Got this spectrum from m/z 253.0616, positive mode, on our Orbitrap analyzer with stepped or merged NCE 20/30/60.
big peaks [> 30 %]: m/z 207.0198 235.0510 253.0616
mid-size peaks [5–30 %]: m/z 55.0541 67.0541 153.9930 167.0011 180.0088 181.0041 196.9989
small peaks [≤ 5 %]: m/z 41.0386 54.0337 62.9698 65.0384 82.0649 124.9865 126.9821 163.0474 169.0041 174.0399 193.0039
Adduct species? [M+H]+. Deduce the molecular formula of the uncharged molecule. C9H11F3N2OS. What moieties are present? alcohol, aniline nitrogen, piperidine, thiazole, trifluoromethyl. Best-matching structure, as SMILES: OC1CCCN(c2ncc(C(F)(F)F)s2)C1.
